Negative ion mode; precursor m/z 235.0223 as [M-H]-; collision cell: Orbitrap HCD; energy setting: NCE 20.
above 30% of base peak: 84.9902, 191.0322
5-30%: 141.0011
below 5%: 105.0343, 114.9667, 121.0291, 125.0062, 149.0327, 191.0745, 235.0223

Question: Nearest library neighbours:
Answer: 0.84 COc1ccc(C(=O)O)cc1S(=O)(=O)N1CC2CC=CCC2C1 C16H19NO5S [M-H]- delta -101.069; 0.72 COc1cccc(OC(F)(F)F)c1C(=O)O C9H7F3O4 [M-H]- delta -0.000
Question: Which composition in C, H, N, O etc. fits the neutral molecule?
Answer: C9H7F3O4
Question: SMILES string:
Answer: O=C(O)C(O)c1cccc(OC(F)(F)F)c1
